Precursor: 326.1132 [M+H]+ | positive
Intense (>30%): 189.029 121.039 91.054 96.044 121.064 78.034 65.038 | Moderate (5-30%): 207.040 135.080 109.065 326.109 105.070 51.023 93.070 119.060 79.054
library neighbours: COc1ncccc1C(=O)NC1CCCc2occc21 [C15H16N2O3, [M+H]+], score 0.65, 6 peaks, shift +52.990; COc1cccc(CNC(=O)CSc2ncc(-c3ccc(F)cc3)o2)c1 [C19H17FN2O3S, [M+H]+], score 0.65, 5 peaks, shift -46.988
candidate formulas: C9H16F5N3O4 (-0.5 ppm), C17H15N3O4 (-1.0 ppm), C10H12F5N7 (-4.6 ppm); 29 CHNOPSFCl formulas within 5 ppm
formula: C17H15N3O4
fragments: 189.029 C9H5N2O3+; 121.064 C8H9O+; 91.054 C7H7+
rdbe: 12
groups: amide; methoxy; benzene ring; pyridine; pyrimidine
smiles: O(C)c1ccccc1CNC(=O)c1c(O)nc2ccccn2c1=O
instrument: Orbitrap ID-X, MSn scans merged into one pseudo-MS2
collision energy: NCE 20/30/40/60 merged
